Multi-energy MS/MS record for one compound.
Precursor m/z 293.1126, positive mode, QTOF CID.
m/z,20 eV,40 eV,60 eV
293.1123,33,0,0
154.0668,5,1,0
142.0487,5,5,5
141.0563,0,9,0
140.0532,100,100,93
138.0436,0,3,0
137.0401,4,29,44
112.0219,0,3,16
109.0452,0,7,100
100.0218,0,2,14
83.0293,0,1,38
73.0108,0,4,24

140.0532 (C7H10NS+) rules the low-energy spectrum, and 109.0452 (C7H6F+) rules the high-energy one.
1. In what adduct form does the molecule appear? [M+H]+
2. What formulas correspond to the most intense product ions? 140.0532 C7H10NS+, 137.0401 C8H6FO+, 112.0219 C5H6NS+, 109.0452 C7H6F+, 100.0218 C4H6NS+
3. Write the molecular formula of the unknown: C15H17FN2OS
4. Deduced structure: c1sc(C(C)CNC(=O)c2cc(C)ccc2F)nc1C
